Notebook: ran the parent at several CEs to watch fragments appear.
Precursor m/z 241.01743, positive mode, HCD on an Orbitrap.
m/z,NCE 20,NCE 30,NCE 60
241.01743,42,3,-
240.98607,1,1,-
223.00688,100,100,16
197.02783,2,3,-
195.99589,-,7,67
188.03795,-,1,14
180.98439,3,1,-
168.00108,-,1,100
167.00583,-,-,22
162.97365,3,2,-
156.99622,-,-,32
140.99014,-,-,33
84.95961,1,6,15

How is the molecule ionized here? [M+H]+. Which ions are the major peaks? 223.00688 C10H5ClFN2O+, 188.03795 C10H5FN2O+. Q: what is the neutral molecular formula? C10H6ClFN2O2. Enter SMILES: O=C(O)c1cn[nH]c1-c1ccc(F)c(Cl)c1. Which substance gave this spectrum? 3-(3-chloro-4-fluorophenyl)-1H-pyrazole-4-carboxylic acid.
